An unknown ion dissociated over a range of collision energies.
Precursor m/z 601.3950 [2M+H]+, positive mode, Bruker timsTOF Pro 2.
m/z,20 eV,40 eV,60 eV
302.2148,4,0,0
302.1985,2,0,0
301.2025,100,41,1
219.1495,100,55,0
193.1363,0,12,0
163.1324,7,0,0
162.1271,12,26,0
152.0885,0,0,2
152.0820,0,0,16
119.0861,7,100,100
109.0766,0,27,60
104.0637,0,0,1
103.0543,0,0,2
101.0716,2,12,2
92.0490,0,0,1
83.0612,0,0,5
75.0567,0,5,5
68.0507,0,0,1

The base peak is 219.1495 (C13H19N2O+) when the collision energy is low and 119.0861 (C9H11+) when it is high.
Q: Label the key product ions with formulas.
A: 301.2025 C17H25N4O+; 219.1495 C13H19N2O+; 193.1363 C11H17N2O+; 152.0820 C7H10N3O+; 119.0861 C9H11+; 109.0766 C6H9N2+; 101.0716 C4H9N2O+
Q: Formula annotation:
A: C17H24N4O
Q: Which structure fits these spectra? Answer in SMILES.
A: Cc1ccc(C(C)N(C)C(=O)NC(C)c2cnn(C)c2)cc1
